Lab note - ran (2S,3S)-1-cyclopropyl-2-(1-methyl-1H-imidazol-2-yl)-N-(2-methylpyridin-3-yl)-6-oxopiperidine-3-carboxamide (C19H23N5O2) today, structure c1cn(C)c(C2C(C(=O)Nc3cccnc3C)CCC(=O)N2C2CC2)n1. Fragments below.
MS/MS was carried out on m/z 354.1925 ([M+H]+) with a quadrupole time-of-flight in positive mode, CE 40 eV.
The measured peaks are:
m/z, height, Ion
83.0603, 0.14, C4H7N2+
121.0761, 0.45, C7H9N2+
133.0762, 0.25, C8H9N2+
135.0556, 0.36, C7H7N2O+
135.0919, 0.36, C8H11N2+
161.0716, 0.51, C9H9N2O+
163.0871, 1.00, C9H11N2O+
189.0661, 0.50, C10H9N2O2+
Ion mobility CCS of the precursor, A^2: 187.1
